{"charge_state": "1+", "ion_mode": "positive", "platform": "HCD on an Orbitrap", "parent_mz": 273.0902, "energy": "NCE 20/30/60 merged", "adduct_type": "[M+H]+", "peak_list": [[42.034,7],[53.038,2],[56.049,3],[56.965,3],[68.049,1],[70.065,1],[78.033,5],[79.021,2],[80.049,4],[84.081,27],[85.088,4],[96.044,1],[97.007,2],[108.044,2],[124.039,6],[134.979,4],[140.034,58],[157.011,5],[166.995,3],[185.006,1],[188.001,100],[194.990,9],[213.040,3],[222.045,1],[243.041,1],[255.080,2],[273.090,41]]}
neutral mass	272.0831
formula	C11H16N2O4S
precursor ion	C11H17N2O4S+
fragments	188.001 C6H6NO4S+; 124.039 C6H6NO2+; 84.081 C5H10N+; 78.033 C5H4N+; 42.034 C2H4N+
neutral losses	C5H11N (piperidine) to 188.001
diagnostic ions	84.081 = tetrahydropyridinium (piperidine type)
smiles	Cn1cc(S(=O)(=O)N2CCCCC2)cc1C(=O)O
